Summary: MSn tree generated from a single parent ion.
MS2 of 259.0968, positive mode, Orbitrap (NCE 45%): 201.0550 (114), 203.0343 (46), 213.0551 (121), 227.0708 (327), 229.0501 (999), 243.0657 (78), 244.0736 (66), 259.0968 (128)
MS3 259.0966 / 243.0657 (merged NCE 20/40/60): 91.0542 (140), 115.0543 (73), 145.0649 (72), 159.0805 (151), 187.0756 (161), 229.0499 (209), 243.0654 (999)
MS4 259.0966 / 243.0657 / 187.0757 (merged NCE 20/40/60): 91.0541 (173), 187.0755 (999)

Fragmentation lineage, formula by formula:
C15H15O4+, minus CH4 gives C14H11O4+, minus C2O2 gives C12H11O2+
Question: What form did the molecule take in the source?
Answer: [M+H]+
Question: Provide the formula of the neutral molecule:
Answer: C15H14O4
Question: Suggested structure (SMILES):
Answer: COc1c2c(cc3oc(=O)ccc13)OC(C)(C)C=C2
Question: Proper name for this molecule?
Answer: Xanthoxyletin
